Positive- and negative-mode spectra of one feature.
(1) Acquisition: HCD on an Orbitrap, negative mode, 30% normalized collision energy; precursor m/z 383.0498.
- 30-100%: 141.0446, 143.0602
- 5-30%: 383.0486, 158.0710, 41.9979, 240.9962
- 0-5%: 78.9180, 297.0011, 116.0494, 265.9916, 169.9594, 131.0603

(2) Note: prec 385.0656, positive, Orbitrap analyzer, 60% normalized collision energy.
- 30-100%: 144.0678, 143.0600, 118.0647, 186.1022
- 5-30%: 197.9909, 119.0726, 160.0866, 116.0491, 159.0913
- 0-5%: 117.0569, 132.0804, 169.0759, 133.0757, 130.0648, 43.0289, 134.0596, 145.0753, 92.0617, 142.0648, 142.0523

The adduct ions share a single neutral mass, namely 384.0571 from 383.0498 as [M-H]-, 384.0583 from 385.0656 as [M+H]+.
Question: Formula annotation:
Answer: C18H17BrN4O
Question: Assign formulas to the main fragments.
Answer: from the [M+H]+ precursor, 197.9909 C8H9BrN+, 186.1022 C11H12N3+, 144.0678 C9H8N2+, 143.0600 C9H7N2+, 118.0647 C8H8N+
Question: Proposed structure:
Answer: CC(Nc1ccc(Br)cc1)C(=O)NN=Cc1c[nH]c2ccccc12
